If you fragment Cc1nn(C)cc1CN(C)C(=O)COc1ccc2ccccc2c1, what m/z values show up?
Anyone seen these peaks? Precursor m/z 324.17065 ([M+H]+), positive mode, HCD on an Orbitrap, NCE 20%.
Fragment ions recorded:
moz = { 109.07586, 324.17080, 228.10210, 44.04943, 185.05976, 157.06475, 200.10700 };
i = { 100.0, 18.7, 6.7, 5.4, 4.6, 3.4, 2.0 };
ann = ["C6H9N2+", "C19H22N3O2+", "C14H14NO2+", "C2H6N+", "C12H9O2+", "C11H9O+", "C13H14NO+"]
